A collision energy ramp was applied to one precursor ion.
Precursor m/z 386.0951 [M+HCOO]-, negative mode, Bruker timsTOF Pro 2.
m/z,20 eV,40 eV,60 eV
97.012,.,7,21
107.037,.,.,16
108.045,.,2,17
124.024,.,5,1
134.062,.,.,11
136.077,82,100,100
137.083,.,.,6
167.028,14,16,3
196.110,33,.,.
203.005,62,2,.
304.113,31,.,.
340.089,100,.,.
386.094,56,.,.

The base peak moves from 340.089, C15H19ClN3O2S-, at the lowest energy to 136.077, C8H10NO-, at the highest.
fragments	340.089 C15H19ClN3O2S-; 304.113 C15H18N3O2S-; 203.005 C7H8ClN2OS-; 196.110 C9H14N3O2-; 167.028 C7H7N2OS-; 136.077 C8H10NO-; 134.062 C8H8NO-; 108.045 C6H6NO-
formula	C15H20ClN3O2S
smiles	O=C1CC2(NC(=O)NCCc3ccc(Cl)s3)CCCCC2N1
